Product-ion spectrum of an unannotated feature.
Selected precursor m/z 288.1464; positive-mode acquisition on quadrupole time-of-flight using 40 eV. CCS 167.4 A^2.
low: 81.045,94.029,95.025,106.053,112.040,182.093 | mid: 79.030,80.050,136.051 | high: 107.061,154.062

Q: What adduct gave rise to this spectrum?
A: [M+H]+
Q: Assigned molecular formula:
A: C14H17N5O2
Q: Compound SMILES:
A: CCOC(=O)c1cnc(NC(C)c2cnccn2)nc1C
Q: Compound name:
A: ethyl 4-methyl-2-{[(1R)-1-(pyrazin-2-yl)ethyl]amino}pyrimidine-5-carboxylate
